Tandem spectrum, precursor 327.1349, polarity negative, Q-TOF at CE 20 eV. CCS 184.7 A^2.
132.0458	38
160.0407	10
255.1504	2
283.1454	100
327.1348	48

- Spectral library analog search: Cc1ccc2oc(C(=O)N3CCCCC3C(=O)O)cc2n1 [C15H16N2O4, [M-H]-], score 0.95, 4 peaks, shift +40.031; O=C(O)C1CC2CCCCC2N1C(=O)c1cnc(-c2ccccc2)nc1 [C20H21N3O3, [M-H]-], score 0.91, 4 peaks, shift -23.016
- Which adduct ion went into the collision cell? [M-H]-
- Give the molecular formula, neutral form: C18H20N2O4
- Give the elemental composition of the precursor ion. C18H19N2O4-
- Peak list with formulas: 283.1454 C17H19N2O2-; 160.0407 C9H6NO2-; 132.0458 C8H6NO-
- Enter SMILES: Cc1ccc2oc(C(=O)N3C(C(=O)O)CC4CCCCC43)cc2n1
- Chemical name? 1-{5-methylfuro[3,2-b]pyridine-2-carbonyl}-octahydro-1H-indole-2-carboxylic acid
